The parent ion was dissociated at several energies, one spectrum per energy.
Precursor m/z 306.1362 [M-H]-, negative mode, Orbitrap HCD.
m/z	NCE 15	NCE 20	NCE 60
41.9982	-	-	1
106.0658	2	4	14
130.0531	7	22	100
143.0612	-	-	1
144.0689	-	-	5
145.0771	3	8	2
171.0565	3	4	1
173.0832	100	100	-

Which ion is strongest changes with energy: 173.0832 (C9H9N4-) at the low end, 130.0531 (C8H6N2-) at the high end.
1. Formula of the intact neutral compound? C17H17N5O
2. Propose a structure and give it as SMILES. Cc1cn(-c2ccc(NC(=O)Nc3ccccc3C)cc2)nn1
3. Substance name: DDX3-IN-1
